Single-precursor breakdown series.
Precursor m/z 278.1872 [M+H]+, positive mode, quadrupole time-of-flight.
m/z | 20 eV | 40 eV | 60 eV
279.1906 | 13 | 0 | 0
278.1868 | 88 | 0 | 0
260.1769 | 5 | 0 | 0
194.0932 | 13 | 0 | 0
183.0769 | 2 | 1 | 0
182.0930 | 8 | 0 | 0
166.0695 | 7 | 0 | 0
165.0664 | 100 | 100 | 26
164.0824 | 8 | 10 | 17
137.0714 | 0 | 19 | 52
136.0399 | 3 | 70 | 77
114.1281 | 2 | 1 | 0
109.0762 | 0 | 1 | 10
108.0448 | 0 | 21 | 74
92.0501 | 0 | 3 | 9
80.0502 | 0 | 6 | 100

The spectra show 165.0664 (C8H9N2O2+) as the strongest signal at low energy, with 80.0502 (C5H6N+) taking its place at high energy.
- Key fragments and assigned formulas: 194.0932 C9H12N3O2+; 165.0664 C8H9N2O2+; 164.0824 C8H10N3O+; 137.0714 C7H9N2O+; 136.0399 C7H6NO2+; 109.0762 C6H9N2+; 108.0448 C6H6NO+; 80.0502 C5H6N+
- Give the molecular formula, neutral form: C15H23N3O2
- 2D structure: Cc1nn(C)c(=O)c(C(=O)N2CCC(C)CC2C)c1C
- Library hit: 4-(2,4-dimethylpiperidine-1-carbonyl)-2,5,6-trimethyl-2,3-dihydropyridazin-3-one
